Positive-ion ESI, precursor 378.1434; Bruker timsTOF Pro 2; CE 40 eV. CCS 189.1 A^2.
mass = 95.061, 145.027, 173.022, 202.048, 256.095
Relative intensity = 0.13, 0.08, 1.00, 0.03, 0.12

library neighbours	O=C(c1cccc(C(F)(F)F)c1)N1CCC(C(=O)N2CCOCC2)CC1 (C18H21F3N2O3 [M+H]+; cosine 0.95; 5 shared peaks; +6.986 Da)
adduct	[M+H]+
candidate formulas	C20H22F2NO2P (+1.3 ppm), C19H18F3N3O2 (+2.7 ppm), C13H20F5N3O4 (-3.4 ppm), C24H21ClFN (+3.9 ppm); 104 CHNOPSFCl formulas within 10 ppm
formula	C19H18F3N3O2
precursor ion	C19H19F3N3O2+
fragments	256.095 C13H13F3NO+, 173.022 C8H4F3O+, 145.027 C7H4F3+
groups	amide; benzene ring; pyridine; piperidine; trifluoromethyl
smiles	O=C(Nc1cccnc1)C1CCN(C(=O)c2ccc(C(F)(F)F)cc2)CC1
